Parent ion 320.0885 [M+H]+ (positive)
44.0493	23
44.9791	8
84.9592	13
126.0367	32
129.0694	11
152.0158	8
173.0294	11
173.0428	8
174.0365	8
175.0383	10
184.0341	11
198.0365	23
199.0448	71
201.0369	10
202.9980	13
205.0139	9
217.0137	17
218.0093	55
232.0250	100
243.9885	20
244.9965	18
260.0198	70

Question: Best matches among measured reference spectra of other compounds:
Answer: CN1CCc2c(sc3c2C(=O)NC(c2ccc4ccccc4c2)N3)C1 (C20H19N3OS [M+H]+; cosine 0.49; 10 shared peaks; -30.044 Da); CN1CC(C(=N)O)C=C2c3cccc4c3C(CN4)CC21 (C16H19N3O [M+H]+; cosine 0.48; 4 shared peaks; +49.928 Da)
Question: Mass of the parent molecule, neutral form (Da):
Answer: 319.0813
Question: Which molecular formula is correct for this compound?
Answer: C15H17N3OS2
Question: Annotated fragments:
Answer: 260.0198 C13H10NOS2+, 244.9965 C12H7NOS2+, 243.9885 C12H6NOS2+, 232.0250 C12H10NS2+, 218.0093 C11H8NS2+, 217.0137 C12H9S2+, 126.0367 C6H8NS+, 44.0493 C2H6N+
Question: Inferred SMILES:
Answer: Cc1ccsc1C1NC(=O)c2c(sc3c2CCN(C)C3)N1
Question: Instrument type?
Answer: Orbitrap ID-X
Question: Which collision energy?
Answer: NCE 60%
